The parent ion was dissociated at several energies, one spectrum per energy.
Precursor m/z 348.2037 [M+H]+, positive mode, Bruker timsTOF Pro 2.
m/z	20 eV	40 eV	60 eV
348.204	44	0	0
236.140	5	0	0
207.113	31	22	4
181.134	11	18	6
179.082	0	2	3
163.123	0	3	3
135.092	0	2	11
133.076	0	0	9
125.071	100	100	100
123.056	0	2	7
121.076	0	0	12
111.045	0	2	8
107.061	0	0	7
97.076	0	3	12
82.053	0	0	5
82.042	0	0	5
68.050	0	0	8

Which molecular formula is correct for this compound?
C17H25N5O3
Structure, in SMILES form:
CCn1ccnc1C1OCCCC1C(=O)NCc1cn(C)nc1OC
